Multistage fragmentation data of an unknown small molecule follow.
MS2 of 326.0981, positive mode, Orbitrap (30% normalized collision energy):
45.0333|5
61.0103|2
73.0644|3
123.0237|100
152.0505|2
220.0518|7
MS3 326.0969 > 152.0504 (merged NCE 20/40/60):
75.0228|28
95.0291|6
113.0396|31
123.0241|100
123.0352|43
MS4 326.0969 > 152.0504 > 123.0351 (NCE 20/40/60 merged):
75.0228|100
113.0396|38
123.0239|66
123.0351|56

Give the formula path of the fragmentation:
C14H17FN3O3S+ -(C6H10N2O2S)-> C8H7FNO+
Adduct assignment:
[M+H]+
Candidate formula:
C14H16FN3O3S
SMILES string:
n1nc(CNC(=O)c2ccc(F)cc2)oc1SCCOCC
